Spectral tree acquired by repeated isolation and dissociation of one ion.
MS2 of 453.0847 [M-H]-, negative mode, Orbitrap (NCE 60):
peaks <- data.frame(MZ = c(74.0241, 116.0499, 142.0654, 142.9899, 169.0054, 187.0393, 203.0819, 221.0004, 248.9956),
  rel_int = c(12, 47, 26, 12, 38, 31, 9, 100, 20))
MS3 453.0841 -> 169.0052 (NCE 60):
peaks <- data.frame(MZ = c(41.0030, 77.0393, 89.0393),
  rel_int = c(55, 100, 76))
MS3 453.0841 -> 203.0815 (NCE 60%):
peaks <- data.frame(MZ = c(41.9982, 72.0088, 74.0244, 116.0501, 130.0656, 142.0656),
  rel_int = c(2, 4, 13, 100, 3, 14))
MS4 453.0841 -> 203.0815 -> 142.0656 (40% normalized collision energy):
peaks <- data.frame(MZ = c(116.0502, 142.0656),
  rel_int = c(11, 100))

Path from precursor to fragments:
C23H18ClN2O6- -(C12H7ClO4)-> C11H11N2O2- -(CH3NO2)-> C10H8N-
- What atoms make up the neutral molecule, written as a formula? C23H19ClN2O6
- What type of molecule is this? Organic acids and derivatives / Carboxylic acids and derivatives
- Putative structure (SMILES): Cc1c(CC(=O)NC(Cc2c[nH]c3ccccc23)C(=O)O)c(=O)oc2cc(O)c(Cl)cc12
